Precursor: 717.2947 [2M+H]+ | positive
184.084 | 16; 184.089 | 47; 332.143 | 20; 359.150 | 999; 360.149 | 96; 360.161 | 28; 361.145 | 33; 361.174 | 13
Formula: C21H18N4O2
Fragments: 359.150 C21H19N4O2+
Smiles: Cc1ccc(-c2cc(C(=O)Nc3cccc(-c4nccn4C)c3)on2)cc1
Instrument: Bruker timsTOF Pro 2
Collision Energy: 40 eV
Ccs: 270.3
